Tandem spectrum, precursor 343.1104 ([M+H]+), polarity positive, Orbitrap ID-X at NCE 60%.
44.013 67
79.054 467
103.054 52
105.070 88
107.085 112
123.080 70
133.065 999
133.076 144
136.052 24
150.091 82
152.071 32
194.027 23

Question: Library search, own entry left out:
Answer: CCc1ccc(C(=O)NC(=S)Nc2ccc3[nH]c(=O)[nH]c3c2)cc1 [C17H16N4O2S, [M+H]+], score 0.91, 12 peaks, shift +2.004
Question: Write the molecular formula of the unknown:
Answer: C18H18N2O3S
Question: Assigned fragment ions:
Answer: 150.091 C9H12NO+; 133.065 C9H9O+; 107.085 C8H11+; 105.070 C8H9+; 79.054 C6H7+
Question: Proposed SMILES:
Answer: c1cc(C(=O)NC(=S)Nc2ccc3c(c2)OCCO3)ccc1CC
Question: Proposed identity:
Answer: N-(2,3-dihydro-1,4-benzodioxin-6-ylcarbamothioyl)-4-ethylbenzamide
